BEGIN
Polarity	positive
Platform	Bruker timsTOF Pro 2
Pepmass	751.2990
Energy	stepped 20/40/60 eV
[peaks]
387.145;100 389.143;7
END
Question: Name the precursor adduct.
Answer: [2M+Na]+
Question: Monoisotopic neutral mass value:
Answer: 364.1554
Question: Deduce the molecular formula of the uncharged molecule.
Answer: C19H25ClN2O3
